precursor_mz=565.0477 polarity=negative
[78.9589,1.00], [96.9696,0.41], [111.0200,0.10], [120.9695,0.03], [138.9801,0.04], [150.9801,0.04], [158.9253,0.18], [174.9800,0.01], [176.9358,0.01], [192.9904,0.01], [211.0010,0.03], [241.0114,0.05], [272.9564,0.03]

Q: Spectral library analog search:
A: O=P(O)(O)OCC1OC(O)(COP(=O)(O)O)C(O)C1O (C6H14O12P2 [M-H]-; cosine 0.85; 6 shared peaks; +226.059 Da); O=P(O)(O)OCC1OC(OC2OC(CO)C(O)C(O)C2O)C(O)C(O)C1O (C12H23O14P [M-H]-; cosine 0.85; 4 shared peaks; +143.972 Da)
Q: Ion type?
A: [M-H]-
Q: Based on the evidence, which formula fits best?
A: C15H24N2O17P2
Q: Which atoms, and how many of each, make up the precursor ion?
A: C15H23N2O17P2-
Q: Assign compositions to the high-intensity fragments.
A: 241.0114 C6H10O8P-, 158.9253 HO6P2-, 111.0200 C4H3N2O2-, 96.9696 H2O4P-, 78.9589 O3P-
Q: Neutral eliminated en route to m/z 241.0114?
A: C9H13N2O9P
Q: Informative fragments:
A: 96.9696 = dihydrogen phosphate, 78.9589 = metaphosphate
Q: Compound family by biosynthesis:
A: Carbohydrates / Aminosugars and aminoglycosides / Aminosugars
Q: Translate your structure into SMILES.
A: O=c1ccn(C2OC(COP(=O)(O)OP(=O)(O)OC3OC(CO)C(O)C(O)C3O)C(O)C2O)c(=O)[nH]1
Q: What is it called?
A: UDP-D-glucose
Q: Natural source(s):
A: Streptomyces hygroscopicus, Homo sapiens, Glycine max and 2 more
Q: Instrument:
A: Orbitrap ID-X
Q: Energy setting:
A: NCE 60%
